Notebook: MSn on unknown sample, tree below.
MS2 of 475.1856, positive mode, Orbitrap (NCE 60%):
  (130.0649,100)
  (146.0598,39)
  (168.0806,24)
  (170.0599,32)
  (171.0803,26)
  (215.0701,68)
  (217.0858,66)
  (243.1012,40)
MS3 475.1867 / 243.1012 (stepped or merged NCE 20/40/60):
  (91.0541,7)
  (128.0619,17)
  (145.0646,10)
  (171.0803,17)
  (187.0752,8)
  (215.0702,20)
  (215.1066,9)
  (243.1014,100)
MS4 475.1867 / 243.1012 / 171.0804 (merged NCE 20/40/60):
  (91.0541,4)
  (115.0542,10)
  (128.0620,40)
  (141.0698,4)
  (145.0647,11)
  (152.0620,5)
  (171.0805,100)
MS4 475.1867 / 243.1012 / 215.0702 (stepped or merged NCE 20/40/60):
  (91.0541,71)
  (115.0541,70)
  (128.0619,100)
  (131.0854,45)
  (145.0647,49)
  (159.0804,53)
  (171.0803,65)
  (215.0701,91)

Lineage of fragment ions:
C27H27N2O6+, minus C12H12N2O3 gives C15H15O3+, minus C3H4O2 gives C12H11O+
C27H27N2O6+, minus C12H12N2O3 gives C15H15O3+, minus C2H4 gives C13H11O3+
- How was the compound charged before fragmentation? [M+H]+
- Chemical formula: C27H26N2O6
- Which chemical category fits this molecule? Carboxylic acids and derivatives
- Putative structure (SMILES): c1(CC(NC(=O)C(C)Oc2cc(C)cc3oc(=O)c4c(c23)CCC4)C(=O)O)c[nH]c2ccccc12
- Structure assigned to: EiM07-17202
